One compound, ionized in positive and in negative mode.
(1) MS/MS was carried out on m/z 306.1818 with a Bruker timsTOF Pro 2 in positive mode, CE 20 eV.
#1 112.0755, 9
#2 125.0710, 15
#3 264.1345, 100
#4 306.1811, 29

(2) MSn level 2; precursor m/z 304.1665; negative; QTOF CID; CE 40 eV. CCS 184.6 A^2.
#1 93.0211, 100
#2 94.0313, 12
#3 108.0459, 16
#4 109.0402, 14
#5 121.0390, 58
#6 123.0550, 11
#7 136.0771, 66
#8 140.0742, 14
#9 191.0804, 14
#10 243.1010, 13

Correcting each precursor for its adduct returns 305.1745 from 306.1818 as [M+H]+, 305.1738 from 304.1665 as [M-H]-.
- Proposed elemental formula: C16H23N3O3
- What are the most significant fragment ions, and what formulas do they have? from the [M+H]+ precursor, 264.1345 C13H18N3O3+, 125.0710 C6H9N2O+, 112.0755 C6H10NO+
- Give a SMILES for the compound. O(CC)CC(=O)N1CCC(C(=O)Nc2cc(C)ccn2)CC1
